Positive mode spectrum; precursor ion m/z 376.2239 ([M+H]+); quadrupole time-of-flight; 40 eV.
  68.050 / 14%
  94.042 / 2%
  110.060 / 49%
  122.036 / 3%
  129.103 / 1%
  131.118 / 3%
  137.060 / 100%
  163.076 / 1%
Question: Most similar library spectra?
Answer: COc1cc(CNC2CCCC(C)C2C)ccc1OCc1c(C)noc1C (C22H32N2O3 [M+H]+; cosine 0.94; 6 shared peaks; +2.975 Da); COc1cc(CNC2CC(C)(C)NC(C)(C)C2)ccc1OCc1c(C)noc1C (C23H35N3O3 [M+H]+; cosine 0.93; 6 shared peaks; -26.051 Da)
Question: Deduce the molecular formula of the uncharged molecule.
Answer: C20H29N3O4
Question: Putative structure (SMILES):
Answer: COc1cc(CN2CCN(CCO)CC2)ccc1OCc1c(C)noc1C
